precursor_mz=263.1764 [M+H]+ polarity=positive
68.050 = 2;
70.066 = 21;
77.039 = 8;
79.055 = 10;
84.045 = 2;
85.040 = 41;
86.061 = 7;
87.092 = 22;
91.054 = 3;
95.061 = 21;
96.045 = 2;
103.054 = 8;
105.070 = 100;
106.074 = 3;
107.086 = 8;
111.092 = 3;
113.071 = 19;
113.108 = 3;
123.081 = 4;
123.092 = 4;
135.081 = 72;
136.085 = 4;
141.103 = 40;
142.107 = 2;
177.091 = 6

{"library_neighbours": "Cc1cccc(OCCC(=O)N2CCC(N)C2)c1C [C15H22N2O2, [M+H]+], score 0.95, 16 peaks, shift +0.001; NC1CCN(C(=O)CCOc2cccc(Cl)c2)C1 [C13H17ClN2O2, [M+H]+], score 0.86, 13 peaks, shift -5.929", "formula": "C15H22N2O2", "fragments": "135.081 C9H11O+, 105.070 C8H9+, 85.040 C3H5N2O+", "smiles": "Cc1ccc(OCCC(=O)N2CCC(N)C2)c(C)c1", "name": "1-[(3R)-3-aminopyrrolidin-1-yl]-3-(2,4-dimethylphenoxy)propan-1-one", "instrument": "Bruker timsTOF Pro 2", "collision_energy": "40 eV"}
